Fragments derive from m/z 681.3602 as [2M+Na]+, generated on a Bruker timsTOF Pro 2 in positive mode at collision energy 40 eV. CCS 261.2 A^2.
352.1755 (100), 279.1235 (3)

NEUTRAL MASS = 329.1852
FORMULA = C17H23N5O2
PRECURSOR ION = C34H46N10NaO4+
RDBE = 9
SMILES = CNC(=O)CC1(O)CCCN(Cc2nncn2-c2ccccc2)C1
